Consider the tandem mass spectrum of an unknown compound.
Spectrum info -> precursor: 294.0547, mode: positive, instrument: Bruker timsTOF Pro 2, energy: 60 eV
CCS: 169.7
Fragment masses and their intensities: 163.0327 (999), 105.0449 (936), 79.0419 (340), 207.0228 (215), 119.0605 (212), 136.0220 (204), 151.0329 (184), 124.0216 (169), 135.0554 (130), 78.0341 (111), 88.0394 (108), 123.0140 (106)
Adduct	[M+H]+
Formula	C12H11N3O4S
Smiles	NC(=O)OCCOC(=O)c1cnc(-c2ccncc2)s1
Name	2-(carbamoyloxy)ethyl 2-(pyridin-4-yl)-1,3-thiazole-5-carboxylate
